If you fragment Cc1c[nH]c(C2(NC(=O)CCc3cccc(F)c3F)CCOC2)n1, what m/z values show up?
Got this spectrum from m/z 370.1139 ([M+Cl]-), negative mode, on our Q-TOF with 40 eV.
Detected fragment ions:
164.0519 ... 100% (C9H7FNO-); 149.0721 ... 27% (C8H9N2O-); 121.0775 ... 11% (C7H9N2-); 162.0359 ... 9% (C9H5FNO-); 144.0461 ... 3%
CCS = 183.4
